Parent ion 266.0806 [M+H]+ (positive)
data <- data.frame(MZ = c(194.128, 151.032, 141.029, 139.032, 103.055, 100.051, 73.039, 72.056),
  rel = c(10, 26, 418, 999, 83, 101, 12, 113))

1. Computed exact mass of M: 265.0730
2. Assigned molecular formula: C11H12ClN5O
3. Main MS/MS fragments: 139.032 C8H8Cl+; 103.055 C8H7+
4. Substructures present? amide; benzene ring; aryl chloride
5. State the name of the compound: N-[1-(3-chlorophenyl)ethyl]-2-(1H-1,2,3,4-tetrazol-1-yl)acetamide
6. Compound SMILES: CC(NC(=O)Cn1cnnn1)c1cccc(Cl)c1
7. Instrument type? Bruker timsTOF Pro 2
8. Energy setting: 20 eV
9. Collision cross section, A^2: 167.9
